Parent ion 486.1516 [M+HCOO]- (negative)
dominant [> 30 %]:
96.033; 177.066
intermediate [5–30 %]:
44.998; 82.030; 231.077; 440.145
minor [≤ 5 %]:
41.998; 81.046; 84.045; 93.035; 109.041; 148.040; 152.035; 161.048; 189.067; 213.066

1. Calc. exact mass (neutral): 441.1536
2. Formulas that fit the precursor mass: C22H23N3O7 (-0.5 ppm), C18H28ClN7S2 (-0.5 ppm), C22H29ClFNO3S (-1.5 ppm), C11H26ClF2N7O7 (-3.7 ppm); 104 CHNOPSFCl formulas within 5 ppm
3. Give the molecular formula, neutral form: C22H23N3O7
4. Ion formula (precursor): C23H24N3O9-
5. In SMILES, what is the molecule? COc1cc(NC(=O)C2C3C=CC4(CN(c5cc(C)on5)C(=O)C24)O3)cc(OC)c1OC
6. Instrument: Orbitrap ID-X, MSn scans merged into one pseudo-MS2
7. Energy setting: merged NCE 15/20/40/60
